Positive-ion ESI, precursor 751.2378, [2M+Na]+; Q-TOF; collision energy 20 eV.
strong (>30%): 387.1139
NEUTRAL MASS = 364.1235
FORMULA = C18H18F2N2O4
